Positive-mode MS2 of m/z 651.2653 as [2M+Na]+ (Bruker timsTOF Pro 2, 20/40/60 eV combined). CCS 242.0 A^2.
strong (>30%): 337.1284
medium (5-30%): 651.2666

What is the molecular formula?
C16H18N4O3
